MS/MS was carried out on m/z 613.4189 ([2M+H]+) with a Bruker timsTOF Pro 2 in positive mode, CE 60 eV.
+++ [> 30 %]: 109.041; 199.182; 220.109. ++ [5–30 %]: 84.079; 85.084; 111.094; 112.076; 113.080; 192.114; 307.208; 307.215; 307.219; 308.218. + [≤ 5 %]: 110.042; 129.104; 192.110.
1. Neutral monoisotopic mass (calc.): 306.2056
2. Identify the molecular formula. C16H26N4O2
3. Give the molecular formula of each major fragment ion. 307.215 C16H27N4O2+; 199.182 C11H23N2O+; 109.041 C5H5N2O+
4. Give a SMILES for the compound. Cc1nc(C(=O)N2CCC(C(=O)NC(C)C(C)C)CC2)c[nH]1
